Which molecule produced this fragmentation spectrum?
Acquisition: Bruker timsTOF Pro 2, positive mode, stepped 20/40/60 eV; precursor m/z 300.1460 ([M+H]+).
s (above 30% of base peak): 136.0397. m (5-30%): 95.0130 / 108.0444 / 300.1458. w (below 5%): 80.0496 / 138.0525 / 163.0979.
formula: C15H17N5O2
groups: amide, pyridine, piperazine, pyrimidine
smiles: N1(c2ncccn2)CCN(C(=O)c2ccc(=O)n(C)c2)CC1
